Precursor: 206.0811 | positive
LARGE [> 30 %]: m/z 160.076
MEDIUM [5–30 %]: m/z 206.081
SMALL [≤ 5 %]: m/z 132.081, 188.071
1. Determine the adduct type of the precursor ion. [M+H]+
2. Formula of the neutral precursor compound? C11H11NO3
3. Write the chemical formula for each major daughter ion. 160.076 C10H10NO+
4. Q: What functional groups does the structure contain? carboxylic acid; lactam; benzene ring
5. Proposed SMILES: CN1C(=O)CC(C(=O)O)c2ccccc21
6. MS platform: Orbitrap ID-X
7. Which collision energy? 20% (normalized)
